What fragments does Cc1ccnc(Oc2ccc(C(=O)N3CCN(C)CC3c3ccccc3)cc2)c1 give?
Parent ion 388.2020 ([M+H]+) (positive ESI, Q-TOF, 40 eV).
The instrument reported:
{"mz": [184.077, 212.072, 255.114],
 "intensity": [0.26, 1.00, 0.25],
 "ann": ["C12H10NO+", "C13H10NO2+", "C15H15N2O2+"]}
